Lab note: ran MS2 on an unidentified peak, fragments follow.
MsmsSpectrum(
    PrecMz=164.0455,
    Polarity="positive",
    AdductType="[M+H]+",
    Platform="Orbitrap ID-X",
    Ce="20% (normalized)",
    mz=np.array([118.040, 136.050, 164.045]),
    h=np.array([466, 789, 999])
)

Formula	C7H5N3O2
Smiles	c12cc[nH]c1ncnc2C(=O)O
Name	7H-PYRROLO[2,3-D]PYRIMIDINE-4-CARBOXYLIC ACID
